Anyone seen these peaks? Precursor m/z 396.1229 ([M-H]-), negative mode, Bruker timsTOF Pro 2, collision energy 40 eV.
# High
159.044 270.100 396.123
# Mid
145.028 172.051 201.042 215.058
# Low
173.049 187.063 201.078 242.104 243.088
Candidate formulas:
C20H28ClNOS2 (+0.2 ppm), C16H25ClFNO7 (-0.5 ppm), C20H20ClN5O2 (-0.9 ppm); 140 CHNOPSFCl formulas within 10 ppm
Formula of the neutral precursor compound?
C20H20ClN5O2
Structure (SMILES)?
O=C(c1cc2c(=O)[nH]cnc2cn1)N1CCCN(Cc2ccc(Cl)cc2)CC1
